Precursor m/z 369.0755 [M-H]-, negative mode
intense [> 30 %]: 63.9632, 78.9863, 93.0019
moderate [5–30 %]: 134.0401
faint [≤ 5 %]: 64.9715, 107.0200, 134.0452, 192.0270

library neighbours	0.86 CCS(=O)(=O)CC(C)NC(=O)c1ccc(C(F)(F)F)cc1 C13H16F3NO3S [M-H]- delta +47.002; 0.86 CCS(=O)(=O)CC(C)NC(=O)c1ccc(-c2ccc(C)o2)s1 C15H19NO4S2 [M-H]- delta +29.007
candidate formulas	C16H19FN2O3S2 (+1.8 ppm), C10H17Cl2FN8O2 (-2.1 ppm), C13H24Cl2N4S2 (+2.2 ppm), C15H22Cl2F2N2S (-5.7 ppm); 161 CHNOPSFCl formulas within 10 ppm
formula	C16H19FN2O3S2
precursor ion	C16H18FN2O3S2-
fragments	93.0019 C2H5O2S-; 78.9863 CH3O2S-; 63.9632 O2S-
rdbe	8
smiles	CCS(=O)(=O)CC(C)NC(=O)c1cnc(Cc2ccc(F)cc2)s1
instrument	Bruker timsTOF Pro 2
collision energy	60 eV
ccs	190.0
